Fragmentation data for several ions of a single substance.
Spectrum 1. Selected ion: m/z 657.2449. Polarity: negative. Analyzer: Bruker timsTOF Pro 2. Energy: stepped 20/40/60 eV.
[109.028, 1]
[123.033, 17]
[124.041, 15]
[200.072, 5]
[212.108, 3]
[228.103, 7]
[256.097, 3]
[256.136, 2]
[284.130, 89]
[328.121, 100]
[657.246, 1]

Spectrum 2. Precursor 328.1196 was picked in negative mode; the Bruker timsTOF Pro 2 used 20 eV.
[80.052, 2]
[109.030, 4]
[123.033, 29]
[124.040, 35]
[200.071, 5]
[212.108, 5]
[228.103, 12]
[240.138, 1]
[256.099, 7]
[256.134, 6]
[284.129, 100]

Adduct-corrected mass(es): 329.1261 from 657.2449 as [2M-H]-; 329.1269 from 328.1196 as [M-H]-.
Molecular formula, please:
C18H19NO5
For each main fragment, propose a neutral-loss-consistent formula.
from the [2M-H]- precursor, 328.121 C18H18NO5-; 284.130 C17H18NO3-; 228.103 C14H14NO2-; 124.041 C6H6NO2-; 123.033 C6H5NO2-
Title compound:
5-{[(4S)-7,8-dimethyl-3,4-dihydro-2H-1-benzopyran-4-yl]carbamoyl}-3-methylfuran-2-carboxylic acid
Proposed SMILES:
Cc1cc(C(=O)NC2CCOc3c2ccc(C)c3C)oc1C(=O)O
